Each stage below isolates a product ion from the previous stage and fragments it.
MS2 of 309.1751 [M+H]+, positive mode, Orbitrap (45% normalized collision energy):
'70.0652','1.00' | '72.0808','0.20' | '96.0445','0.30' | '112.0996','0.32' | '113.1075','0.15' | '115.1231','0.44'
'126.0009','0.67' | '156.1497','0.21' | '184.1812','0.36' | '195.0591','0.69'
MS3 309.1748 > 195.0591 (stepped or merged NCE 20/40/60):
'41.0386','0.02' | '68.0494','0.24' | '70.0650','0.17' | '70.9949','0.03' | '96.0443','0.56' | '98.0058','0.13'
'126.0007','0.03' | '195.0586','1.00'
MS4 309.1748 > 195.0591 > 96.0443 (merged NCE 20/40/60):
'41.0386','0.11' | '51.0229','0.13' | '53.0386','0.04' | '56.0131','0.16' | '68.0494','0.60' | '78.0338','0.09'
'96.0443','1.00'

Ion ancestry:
C15H25N4OS+ -(C6H14N2)-> C9H11N2OS+ -(C4H5NS)-> C5H6NO+
FORMULA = C15H24N4OS
SMILES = CCN1CCN(C2CCN(C(=O)Cc3cncs3)C2)CC1
